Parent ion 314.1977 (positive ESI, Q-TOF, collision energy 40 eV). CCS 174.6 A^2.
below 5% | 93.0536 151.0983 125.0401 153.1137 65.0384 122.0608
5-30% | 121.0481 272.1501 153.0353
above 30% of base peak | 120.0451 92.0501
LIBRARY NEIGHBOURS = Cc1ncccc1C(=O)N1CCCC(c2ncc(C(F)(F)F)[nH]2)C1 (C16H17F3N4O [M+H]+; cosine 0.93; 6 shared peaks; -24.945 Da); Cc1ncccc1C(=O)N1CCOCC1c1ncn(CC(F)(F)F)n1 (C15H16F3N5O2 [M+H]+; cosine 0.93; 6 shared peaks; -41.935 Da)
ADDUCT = [M+H]+
NEUTRAL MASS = 313.1903
CANDIDATE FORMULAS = C17H23N5O (+0.5 ppm), C14H24FN5O2 (-3.1 ppm), C16H28ClN3O (-5.3 ppm), C14H29F2NO2S (+5.5 ppm); 18 CHNOPSFCl formulas within 10 ppm
FORMULA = C17H23N5O
PRECURSOR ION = C17H24N5O+
FRAGMENTS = 120.0451 C7H6NO+; 92.0501 C6H6N+
SMILES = Cc1ncccc1C(=O)N1CCCC(c2nncn2C(C)C)C1
